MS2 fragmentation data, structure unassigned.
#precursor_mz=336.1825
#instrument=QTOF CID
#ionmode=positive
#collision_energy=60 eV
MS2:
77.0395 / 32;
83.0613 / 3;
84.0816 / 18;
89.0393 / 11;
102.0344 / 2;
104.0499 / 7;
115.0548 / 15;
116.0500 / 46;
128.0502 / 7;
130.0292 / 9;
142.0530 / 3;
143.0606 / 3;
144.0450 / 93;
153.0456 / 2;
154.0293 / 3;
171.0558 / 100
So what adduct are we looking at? [M+H]+. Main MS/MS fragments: 171.0558 C10H7N2O+; 116.0500 C8H6N+; 77.0395 C6H5+. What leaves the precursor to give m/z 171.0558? C9H15N3. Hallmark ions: 84.0816 = tetrahydropyridinium (piperidine type), 77.0395 = phenyl. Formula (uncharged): C19H21N5O. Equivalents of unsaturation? 12. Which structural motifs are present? amide; benzene ring; piperidine; pyrazole. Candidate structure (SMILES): C1CC(n2cc(C)cn2)CCN1C(=O)c1c[nH]nc1-c1ccccc1.
